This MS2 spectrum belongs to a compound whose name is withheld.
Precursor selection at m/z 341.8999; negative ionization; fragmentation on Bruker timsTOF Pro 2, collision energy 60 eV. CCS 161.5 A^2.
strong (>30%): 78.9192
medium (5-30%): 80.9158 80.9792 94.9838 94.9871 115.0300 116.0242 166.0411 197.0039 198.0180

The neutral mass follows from [M-H]- as 341.8999 + 1.0073 = 342.9072 Da.
Allowing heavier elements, C10H6BrN3O2S2 fits at -3.8 ppm (RDBE 9).
Going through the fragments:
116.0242 C6H2N3-, loss of C4H3BrO2S2
80.9792 C4HS-, loss of C6H4BrN3O2S
78.9192 Br-, loss of C10H5N3O2S2; bromide
Putative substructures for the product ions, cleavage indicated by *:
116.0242 *Nc1cc(C#N)ccn1
80.9792 *c1ccc(*)s1
This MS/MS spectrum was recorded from N#Cc1ccnc(NS(=O)(=O)c2ccc(Br)s2)c1, which has the formula C10H6BrN3O2S2.
